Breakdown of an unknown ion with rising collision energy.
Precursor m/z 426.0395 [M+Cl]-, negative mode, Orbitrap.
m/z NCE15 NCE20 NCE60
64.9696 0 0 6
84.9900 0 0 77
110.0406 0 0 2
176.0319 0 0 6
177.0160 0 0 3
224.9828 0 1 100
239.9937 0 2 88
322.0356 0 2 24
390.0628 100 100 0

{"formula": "C16H16F3NO5S", "smiles": "c1ccoc1C(O)(CNS(=O)(=O)c1ccc(OC(F)(F)F)cc1)C1CC1"}
